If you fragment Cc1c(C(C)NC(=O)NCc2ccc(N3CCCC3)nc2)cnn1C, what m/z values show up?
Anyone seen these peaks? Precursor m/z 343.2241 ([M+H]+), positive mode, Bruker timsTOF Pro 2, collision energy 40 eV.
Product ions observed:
peak 123.0927 / 11;
peak 161.1083 / 19;
peak 162.0672 / 9;
peak 178.1345 / 5;
peak 202.0984 / 8;
peak 204.1136 / 100;
peak 221.1403 / 8
Collision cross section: 179.2
